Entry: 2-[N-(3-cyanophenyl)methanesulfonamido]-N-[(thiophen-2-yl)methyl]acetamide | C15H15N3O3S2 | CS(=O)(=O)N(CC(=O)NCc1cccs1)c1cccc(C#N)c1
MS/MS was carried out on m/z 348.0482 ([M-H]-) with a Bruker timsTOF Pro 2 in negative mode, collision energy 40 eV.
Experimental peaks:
Tall [> 30 %]: m/z 93.9969 [CH4NO2S-]	169.0411 [C10H5N2O-]
Medium [5–30 %]: m/z 63.9621 [O2S-]	78.9733	78.9858 [CH3O2S-]	82.9963 [C4H3S-]	102.0348 [C7H4N-]	117.0454 [C7H5N2-]	129.0458 [C8H5N2-]	141.0462 [C9H5N2-]	157.0410 [C9H5N2O-]	184.0519 [C10H6N3O-]
CCS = 180.8
